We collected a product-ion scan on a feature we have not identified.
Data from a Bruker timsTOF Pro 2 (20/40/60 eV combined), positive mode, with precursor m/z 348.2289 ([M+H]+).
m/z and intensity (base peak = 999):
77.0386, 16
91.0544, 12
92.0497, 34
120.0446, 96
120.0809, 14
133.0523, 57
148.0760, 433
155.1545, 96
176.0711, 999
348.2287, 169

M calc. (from [M+H]+): 348.2289 - 1.0073 = 347.2216 Da
Q: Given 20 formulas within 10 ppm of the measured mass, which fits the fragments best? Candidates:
C19H29N3O3 +2.1 ppm, 100%
C14H30ClN7O +4.6 ppm, 62%
C24H29NO -9.5 ppm, 38%
C15H25N9O +9.8 ppm, 43%
C19H29N3O3 accounts for the largest share of fragment intensity and is selected (+2.1 ppm, RDBE 7).
Assigned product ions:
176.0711 C10H10NO2+, loss of C9H20N2O
155.1545 C9H19N2+, loss of C10H11NO3
148.0760 C9H10NO+, loss of C10H20N2O2
133.0523 C8H7NO+, loss of C11H23N2O2
120.0446 C7H6NO+, loss of C12H24N2O2
92.0497 C6H6N+, loss of C13H24N2O3
Explained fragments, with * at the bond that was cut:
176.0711 *C(=O)c1ccc2c(c1)N(C)CCO2
155.1545 *N1CCN(CC(*)(C)C)CC1C
148.0760 *c1ccc2c(c1)N(C)CCO2
133.0523 *c1ccc2c(c1)N(*)CCO2
Identity: 2-methyl-1-[3-methyl-4-(4-methyl-3,4-dihydro-2H-1,4-benzoxazine-6-carbonyl)piperazin-1-yl]propan-2-ol, C19H29N3O3, structure CC1CN(CC(C)(C)O)CCN1C(=O)c1ccc2c(c1)N(C)CCO2.
